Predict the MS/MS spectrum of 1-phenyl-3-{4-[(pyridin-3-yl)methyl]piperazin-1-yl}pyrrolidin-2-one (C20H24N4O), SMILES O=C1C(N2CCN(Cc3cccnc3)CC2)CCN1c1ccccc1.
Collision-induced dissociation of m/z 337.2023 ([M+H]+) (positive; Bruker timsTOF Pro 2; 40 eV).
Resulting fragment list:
94.065: 100.0 = C6H8N+
84.068: 78.2 = C4H8N2+
106.065: 43.1 = C7H8N+
204.150: 33.8 = C12H18N3+
111.092: 32.0 = C6H11N2+
92.049: 31.8 = C6H6N+
244.145: 27.5 = C14H18N3O+
162.091: 20.3 = C10H12NO+
83.060: 18.3 = C4H7N2+
203.119: 17.0 = C12H15N2O+
161.083: 14.1
189.103: 12.4 = C11H13N2O+
CCS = 179.6
